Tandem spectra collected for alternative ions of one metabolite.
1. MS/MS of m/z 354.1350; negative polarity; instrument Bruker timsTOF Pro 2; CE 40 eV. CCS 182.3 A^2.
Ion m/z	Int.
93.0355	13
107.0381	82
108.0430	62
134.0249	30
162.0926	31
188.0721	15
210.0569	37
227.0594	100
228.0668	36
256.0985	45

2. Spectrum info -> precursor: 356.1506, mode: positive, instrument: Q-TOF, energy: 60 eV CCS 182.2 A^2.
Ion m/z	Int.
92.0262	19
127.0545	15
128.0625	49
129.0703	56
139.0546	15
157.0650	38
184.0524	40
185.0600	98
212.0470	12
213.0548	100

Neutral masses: 355.1423 from 354.1350 as [M-H]-; 355.1433 from 356.1506 as [M+H]+.
Question: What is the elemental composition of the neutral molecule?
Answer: C20H21NO5
Question: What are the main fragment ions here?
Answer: from the [M-H]- precursor, 256.0985 C15H14NO3-; 228.0668 C13H10NO3-; 227.0594 C13H9NO3-; 210.0569 C13H8NO2-; 107.0381 C6H5NO-
Question: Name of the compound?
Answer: 1-[2-(2-ethoxyphenoxy)benzoyl]pyrrolidine-3-carboxylic acid
Question: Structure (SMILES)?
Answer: CCOc1ccccc1Oc1ccccc1C(=O)N1CCC(C(=O)O)C1
